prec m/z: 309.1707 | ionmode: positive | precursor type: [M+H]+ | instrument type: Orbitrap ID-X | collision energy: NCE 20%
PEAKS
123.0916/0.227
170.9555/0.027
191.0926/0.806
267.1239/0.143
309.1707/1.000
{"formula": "C18H20N4O", "smiles": "C1CCCn2c(-c3nc(CC(C)c4ccccc4)no3)cnc21"}
